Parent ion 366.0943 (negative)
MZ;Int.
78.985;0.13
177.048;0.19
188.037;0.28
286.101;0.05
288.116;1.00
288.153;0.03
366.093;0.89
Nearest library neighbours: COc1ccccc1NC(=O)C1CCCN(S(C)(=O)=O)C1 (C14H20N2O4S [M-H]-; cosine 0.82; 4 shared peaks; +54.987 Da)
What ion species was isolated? [M-H]-
Provide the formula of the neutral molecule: C16H21N3O3S2
Label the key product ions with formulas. 288.116 C15H18N3OS-; 286.101 C15H16N3OS-; 188.037 C7H10NO3S-; 177.048 C9H9N2S-; 78.985 CH3O2S-
From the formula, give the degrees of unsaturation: 8
What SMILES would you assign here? Cc1cc(C)c2sc(NC(=O)C3CCCCN3S(C)(=O)=O)nc2c1
Which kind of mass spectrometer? Orbitrap ID-X
CE: NCE 20
